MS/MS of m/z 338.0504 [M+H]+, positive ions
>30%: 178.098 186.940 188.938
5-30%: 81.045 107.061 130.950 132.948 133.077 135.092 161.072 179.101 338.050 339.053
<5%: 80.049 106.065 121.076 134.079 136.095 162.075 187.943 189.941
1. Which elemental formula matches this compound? C14H16BrN3O2
2. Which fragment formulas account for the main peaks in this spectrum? 186.940 C6H4BrO2+, 178.098 C9H12N3O+, 135.092 C8H11N2+
3. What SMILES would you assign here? Cc1cc(Br)oc1C(=O)N1CCCC(c2ccn[nH]2)C1
4. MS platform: Bruker timsTOF Pro 2
5. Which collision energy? 20/40/60 eV combined
6. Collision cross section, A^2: 166.2
